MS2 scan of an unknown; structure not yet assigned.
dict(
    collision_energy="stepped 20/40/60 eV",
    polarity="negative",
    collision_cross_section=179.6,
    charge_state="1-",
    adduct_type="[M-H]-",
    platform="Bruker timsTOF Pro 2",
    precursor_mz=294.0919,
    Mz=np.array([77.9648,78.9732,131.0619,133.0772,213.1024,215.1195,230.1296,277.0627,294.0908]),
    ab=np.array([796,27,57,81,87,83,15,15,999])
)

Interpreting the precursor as [M-H]- gives M = 294.0919 + 1.0073, i.e. 295.0992 Da.
My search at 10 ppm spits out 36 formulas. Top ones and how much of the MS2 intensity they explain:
C13H17N3O3S +0.4 ppm, 100%
C10H18FN3O4S -3.5 ppm, 100%
C8H17F4N3O2S +4.8 ppm, 93%
C11H22NO4PS -5.2 ppm, 100%
C12H22ClNO3S -5.8 ppm, 99%
Rather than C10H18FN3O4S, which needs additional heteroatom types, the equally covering C13H17N3O3S is selected (+0.4 ppm, RDBE 7).
Product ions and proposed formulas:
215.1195 C13H15N2O-, loss of HNO2S
213.1024 C13H13N2O-, loss of H3NO2S
133.0772 C8H9N2-, loss of C5H7NO3S
131.0619 C8H7N2-, loss of C5H9NO3S
77.9648 NO2S-, loss of C13H16N2O
Give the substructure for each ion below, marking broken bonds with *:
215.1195 *N1CCc2ccc(NC(=O)C3CC3C)cc21
213.1024 *N1CCc2ccc(NC(=O)C3CC3C)cc21
133.0772 *Nc1ccc2c(c1)N(*)CC2
131.0619 *Nc1ccc2c(c1)N(*)CC2
Taken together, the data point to CC1CC1C(=O)Nc1ccc2c(c1)N(S(N)(=O)=O)CC2 (C13H17N3O3S).
